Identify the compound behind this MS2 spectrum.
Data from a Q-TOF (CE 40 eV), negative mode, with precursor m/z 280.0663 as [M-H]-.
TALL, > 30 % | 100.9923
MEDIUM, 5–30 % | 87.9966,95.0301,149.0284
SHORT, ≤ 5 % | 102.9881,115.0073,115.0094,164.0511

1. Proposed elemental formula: C13H13ClFN3O
2. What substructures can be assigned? amide; benzene ring; pyrazole; aryl fluoride; aryl chloride
3. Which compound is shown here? 2-(4-chloro-1H-pyrazol-1-yl)-N-[1-(4-fluorophenyl)ethyl]acetamide
4. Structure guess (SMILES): CC(NC(=O)Cn1cc(Cl)cn1)c1ccc(F)cc1
